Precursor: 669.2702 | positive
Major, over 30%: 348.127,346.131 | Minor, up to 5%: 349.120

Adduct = [2M+Na]+
Formula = C16H22ClN3O2
Rdbe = 7
Instrument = Bruker timsTOF Pro 2
Collision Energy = 40 eV
Ccs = 248.7
